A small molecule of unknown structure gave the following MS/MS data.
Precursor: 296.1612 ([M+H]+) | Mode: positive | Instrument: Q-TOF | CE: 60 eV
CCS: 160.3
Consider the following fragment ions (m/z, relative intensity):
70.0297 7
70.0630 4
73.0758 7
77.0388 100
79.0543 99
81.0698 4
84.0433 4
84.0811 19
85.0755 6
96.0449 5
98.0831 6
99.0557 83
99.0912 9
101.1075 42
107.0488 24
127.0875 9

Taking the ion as [M+H]+, the neutral mass is 296.1612 - 1.0073 = 295.1539 Da.
Accurate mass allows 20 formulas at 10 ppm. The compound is C14H21N3O4 (+2.4 ppm, 6 rings plus double bonds).
Main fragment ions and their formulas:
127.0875 C6H11N2O+, loss of C8H11NO3
107.0488 C7H7O+, loss of C7H15N3O3
101.1075 C5H13N2+, loss of C9H9NO4
99.0912 C5H11N2+, loss of C9H11NO4
99.0557 C4H7N2O+, loss of C10H15NO3
84.0811 C5H10N+, loss of C9H12N2O4
79.0543 C6H7+, loss of C8H15N3O4
77.0388 C6H5+, loss of C8H17N3O4
70.0297 C3H4NO+, loss of C11H18N2O3
Confirmed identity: 1-(4-carbamoyl-1,4-diazepane-1-carbonyl)cyclohex-3-ene-1-carboxylic acid, C14H21N3O4, NC(=O)N1CCCN(C(=O)C2(C(=O)O)CC=CCC2)CC1
